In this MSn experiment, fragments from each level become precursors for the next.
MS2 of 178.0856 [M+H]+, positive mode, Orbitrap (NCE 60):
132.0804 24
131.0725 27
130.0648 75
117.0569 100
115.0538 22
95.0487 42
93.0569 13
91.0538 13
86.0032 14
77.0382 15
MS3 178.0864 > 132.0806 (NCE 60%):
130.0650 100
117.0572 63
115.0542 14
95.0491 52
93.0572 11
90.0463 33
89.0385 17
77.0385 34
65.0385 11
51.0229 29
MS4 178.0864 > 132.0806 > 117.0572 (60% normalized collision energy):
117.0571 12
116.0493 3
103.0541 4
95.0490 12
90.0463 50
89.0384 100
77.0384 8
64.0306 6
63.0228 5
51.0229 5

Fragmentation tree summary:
C10H12NO2+ -(CH2O2)-> C9H10N+ -(CH3)-> C8H7N+
What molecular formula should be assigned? C10H11NO2. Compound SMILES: c1(NC2(C(=O)O)CC2)ccccc1.
